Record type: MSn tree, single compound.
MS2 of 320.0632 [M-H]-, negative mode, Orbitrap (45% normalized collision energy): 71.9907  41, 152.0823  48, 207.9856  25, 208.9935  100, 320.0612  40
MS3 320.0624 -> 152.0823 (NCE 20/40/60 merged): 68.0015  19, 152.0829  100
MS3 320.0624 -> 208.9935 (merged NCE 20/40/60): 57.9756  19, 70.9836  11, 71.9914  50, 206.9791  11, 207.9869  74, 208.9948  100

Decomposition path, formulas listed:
C15H15ClN3OS- -(C6H9NO)-> C9H6ClN2S-
Predicted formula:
C15H16ClN3OS
Structural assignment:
c1(-c2csc(NC(=O)CN3CCCC3)n2)ccc(Cl)cc1
